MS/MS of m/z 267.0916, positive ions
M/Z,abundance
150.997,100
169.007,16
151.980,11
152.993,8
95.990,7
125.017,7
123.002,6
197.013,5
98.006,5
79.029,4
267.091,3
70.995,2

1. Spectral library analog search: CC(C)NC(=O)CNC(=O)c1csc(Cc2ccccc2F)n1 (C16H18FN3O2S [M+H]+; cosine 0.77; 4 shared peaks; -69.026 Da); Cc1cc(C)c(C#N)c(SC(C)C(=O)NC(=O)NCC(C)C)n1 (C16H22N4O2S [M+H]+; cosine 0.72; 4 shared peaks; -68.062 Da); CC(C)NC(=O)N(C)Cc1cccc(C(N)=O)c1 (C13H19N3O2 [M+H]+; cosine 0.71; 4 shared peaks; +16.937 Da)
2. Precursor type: [M+H]+
3. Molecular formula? C11H14N4O2S
4. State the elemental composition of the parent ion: C11H15N4O2S+
5. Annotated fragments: 197.013 C6H5N4O2S+
6. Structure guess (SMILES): CC(C)(C)COC(=O)c1sccc1-n1cnnn1
7. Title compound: 2,2-dimethylpropyl 3-(1H-1,2,3,4-tetrazol-1-yl)thiophene-2-carboxylate
8. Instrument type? Bruker timsTOF Pro 2
9. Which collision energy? stepped 20/40/60 eV
10. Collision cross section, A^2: 162.7
